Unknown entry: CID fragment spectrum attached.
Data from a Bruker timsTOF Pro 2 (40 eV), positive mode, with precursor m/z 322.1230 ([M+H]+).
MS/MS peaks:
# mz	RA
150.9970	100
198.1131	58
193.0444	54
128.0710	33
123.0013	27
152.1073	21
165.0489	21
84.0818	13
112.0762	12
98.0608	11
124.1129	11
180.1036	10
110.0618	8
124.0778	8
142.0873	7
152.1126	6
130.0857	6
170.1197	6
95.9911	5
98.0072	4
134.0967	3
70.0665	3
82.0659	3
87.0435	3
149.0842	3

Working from [M+H]+: M = 322.1230 - 1.0073 = 321.1157 Da.
Formula: C15H19N3O3S, +3.1 ppm, RDBE 8 (one of 52 candidates at 10 ppm).
Given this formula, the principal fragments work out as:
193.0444 C9H9N2OS+, loss of C6H11NO2
152.1073 C9H14NO+, loss of C6H6N2O2S
150.9970 C6H3N2OS+, loss of C9H17NO2
128.0710 C6H10NO2+, loss of C9H10N2OS
123.0013 C5H3N2S+, loss of C10H17NO3
Matched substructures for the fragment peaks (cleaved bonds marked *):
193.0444 *CCCc1nc(-c2cccs2)no1
152.1073 *CCCN1CCCC(C(*)=O)C1
150.9970 *c1nc(-c2cccs2)no1
128.0710 *N1CCCC(C(=O)O)C1
So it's O=C(O)C1CCCN(CCCc2nc(-c3cccs3)no2)C1, which fits C15H19N3O3S.
